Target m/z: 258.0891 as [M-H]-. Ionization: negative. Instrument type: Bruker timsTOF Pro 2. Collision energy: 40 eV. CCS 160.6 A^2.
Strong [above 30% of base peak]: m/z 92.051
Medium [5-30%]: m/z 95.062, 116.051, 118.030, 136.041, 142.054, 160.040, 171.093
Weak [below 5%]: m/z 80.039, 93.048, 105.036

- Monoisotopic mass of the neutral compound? 259.0957
- Calculated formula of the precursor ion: C13H12N3O3-
- m/z 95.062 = C5H7N2-
- For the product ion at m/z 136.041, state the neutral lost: C6H6N2O
- MolecularFormula: C13H13N3O3
- Library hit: 4-(5-ethyl-1H-pyrazole-3-amido)benzoic acid
- Suggested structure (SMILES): C(=O)(Nc1ccc(C(=O)O)cc1)c1cc(CC)[nH]n1
